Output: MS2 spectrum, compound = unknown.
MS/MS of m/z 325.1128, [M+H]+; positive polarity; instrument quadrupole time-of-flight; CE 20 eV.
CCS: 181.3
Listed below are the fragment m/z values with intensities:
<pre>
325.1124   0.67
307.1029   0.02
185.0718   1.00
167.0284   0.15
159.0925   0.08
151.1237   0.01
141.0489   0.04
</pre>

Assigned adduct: [M+H]+. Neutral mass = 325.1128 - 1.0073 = 324.1055 Da.
62 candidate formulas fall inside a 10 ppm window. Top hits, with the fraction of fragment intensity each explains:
C14H17FN4O2S -0.3 ppm, 98%
C15H21N2O2PS -1.9 ppm, 98%
C16H21ClN2OS -2.4 ppm, 98%
C17H16N4OS +3.2 ppm, 100%
Looks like C17H16N4OS is the answer: fragments fit, +3.2 ppm, RDBE 12.
Key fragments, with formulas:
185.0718 C11H9N2O+, loss of C6H8N2S
167.0284 C7H7N2OS+, loss of C10H10N2
159.0925 C10H11N2+, loss of C7H6N2OS
141.0489 C6H9N2S+, loss of C11H8N2O
We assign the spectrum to N-(5-cyclopropyl-1,3-thiazol-2-yl)-1-[(pyridin-4-yl)methyl]-1H-pyrrole-2-carboxamide, formula C17H16N4OS, SMILES O=C(Nc1ncc(C2CC2)s1)c1cccn1Cc1ccncc1.
